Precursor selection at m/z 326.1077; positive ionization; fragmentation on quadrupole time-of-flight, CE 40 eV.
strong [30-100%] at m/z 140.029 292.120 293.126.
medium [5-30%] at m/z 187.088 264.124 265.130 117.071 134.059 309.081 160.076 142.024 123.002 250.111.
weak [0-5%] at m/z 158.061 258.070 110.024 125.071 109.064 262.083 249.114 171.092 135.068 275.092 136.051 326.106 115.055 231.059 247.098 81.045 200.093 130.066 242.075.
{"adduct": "[M+H]+", "formula": "C16H15N5OS", "neutral_losses": "H3N (ammonia) to 309.081", "smiles": "S(Cc1nccc(N)n1)c1nc(=O)c(C)c(-c2ccccc2)[nH]1", "name": "2-{[(4-aminopyrimidin-2-yl)methyl]sulfanyl}-5-methyl-6-phenyl-1,4-dihydropyrimidin-4-one"}
